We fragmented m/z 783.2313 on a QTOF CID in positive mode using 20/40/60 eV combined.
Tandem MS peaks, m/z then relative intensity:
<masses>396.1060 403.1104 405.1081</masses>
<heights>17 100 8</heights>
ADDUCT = [2M+Na]+
NEUTRAL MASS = 380.1206
FORMULA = C18H21FN2O4S
